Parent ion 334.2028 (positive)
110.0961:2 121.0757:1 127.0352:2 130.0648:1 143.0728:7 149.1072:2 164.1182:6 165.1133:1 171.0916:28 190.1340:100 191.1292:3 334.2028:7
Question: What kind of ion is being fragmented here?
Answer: [M+H]+
Question: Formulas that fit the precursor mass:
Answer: C20H23N5 (+0.5 ppm), C12H24F5N5 (+1.0 ppm), C16H28FNO5 (+1.1 ppm), C9H26ClF2N9 (-3.8 ppm); 9 CHNOPSFCl formulas within 5 ppm
Question: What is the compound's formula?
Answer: C20H23N5
Question: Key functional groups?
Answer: benzene ring, pyridine, piperazine, pyrimidine
Question: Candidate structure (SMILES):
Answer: Cc1nc(C)c(C)c(N2CCN(c3ccnc4ccccc34)CC2)n1
Question: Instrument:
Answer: Orbitrap ID-X
Question: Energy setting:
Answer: NCE 45%
